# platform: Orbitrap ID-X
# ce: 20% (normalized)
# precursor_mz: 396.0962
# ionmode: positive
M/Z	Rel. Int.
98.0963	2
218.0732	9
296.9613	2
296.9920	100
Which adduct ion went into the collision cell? [M+H]+. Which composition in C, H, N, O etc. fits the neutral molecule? C22H22BrNO. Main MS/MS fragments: 296.9920 C16H10BrO+; 218.0732 C16H10O+. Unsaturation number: 12. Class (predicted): Indanes / Indanones. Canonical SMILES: O=C1C(=Cc2ccccc2)C(NC2CCCCC2)c2cc(Br)ccc21.
